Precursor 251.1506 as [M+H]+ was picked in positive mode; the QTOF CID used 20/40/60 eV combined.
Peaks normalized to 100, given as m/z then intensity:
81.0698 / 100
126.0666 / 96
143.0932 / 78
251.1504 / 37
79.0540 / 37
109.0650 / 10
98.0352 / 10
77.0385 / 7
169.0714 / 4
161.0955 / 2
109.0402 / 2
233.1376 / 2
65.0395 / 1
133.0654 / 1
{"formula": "C12H18N4O2", "smiles": "O=C(NCCCc1nc(=O)[nH][nH]1)C1CC2CC2C1"}
